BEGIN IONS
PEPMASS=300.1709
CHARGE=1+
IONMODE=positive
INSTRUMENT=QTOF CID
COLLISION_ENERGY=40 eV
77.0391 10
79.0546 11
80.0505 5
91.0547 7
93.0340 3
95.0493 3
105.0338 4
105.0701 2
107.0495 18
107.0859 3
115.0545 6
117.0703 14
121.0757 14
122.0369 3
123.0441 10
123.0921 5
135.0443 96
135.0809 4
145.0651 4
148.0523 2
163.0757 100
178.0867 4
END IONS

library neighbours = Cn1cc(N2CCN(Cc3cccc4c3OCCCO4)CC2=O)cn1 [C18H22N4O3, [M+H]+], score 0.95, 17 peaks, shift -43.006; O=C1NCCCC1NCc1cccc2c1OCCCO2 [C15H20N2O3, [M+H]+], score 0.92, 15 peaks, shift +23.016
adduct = [M+H]+
candidate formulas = C17H21N3O2 (+0.8 ppm), C10H26FN5S2 (+7.5 ppm), C13H17N9 (+9.8 ppm); 23 CHNOPSFCl formulas within 10 ppm
formula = C17H21N3O2
fragments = 163.0757 C10H11O2+, 135.0443 C8H7O2+, 123.0441 C7H7O2+, 121.0757 C7H9N2+, 117.0703 C9H9+, 107.0495 C7H7O+, 79.0546 C6H7+, 77.0391 C6H5+
diagnostic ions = 91.0547 = benzyl/tropylium, 77.0391 = phenyl
groups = secondary amine; benzene ring; pyrimidine
smiles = Cc1ncc(CNCc2cccc3c2OCCCO3)c(C)n1
